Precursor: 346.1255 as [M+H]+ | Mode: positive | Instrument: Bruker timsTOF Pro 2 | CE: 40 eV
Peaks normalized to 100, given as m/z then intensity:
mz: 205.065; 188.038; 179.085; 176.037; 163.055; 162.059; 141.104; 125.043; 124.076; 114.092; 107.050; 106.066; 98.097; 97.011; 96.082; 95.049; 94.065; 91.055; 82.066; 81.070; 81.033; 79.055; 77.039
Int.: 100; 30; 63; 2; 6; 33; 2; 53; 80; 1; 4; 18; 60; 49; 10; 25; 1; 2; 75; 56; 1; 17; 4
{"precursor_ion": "C14H24N3O3S2+", "formula": "C14H23N3O3S2", "groups": "sulfonamide; urea; piperidine; thiophene", "name": "4-(sulfamoylmethyl)-N-[1-(thiophen-2-yl)propan-2-yl]piperidine-1-carboxamide", "smiles": "CC(Cc1cccs1)NC(=O)N1CCC(CS(N)(=O)=O)CC1"}
